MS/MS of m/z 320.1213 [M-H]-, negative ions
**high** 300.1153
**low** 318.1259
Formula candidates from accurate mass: C10H19N5O7 (+0.4 ppm), C16H17F2N3O2 (-1.0 ppm), C11H23N5O2S2 (-2.3 ppm); 23 CHNOPSFCl formulas within 5 ppm
State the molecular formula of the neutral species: C16H17F2N3O2
Fragmentation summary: 300.1153 C16H15FN3O2-
Determine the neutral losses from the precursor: FH (hydrogen fluoride) to 300.1153
Substructure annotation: amide; benzene ring; pyrazole; aryl fluoride
Structure, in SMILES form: n1cc(NC(=O)C2(c3ccc(F)cc3F)CCOCC2)cn1C
What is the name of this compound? 4-(2,4-difluorophenyl)-N-(1-methyl-1H-pyrazol-4-yl)oxane-4-carboxamide
Which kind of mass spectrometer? Orbitrap ID-X
Which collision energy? NCE 15%
